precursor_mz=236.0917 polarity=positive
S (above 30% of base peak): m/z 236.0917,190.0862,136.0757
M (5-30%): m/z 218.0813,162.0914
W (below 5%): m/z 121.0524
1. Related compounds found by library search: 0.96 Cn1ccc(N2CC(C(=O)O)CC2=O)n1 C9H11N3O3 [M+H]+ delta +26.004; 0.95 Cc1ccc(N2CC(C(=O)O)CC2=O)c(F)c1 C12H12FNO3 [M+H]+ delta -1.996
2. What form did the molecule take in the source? [M+H]+
3. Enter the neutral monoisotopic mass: 235.0845
4. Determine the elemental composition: C12H13NO4
5. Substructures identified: carboxylic acid; lactam; methoxy; benzene ring
6. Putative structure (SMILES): O(C)c1ccccc1N1CC(C(=O)O)CC1=O
7. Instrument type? Orbitrap ID-X
8. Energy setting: NCE 20%
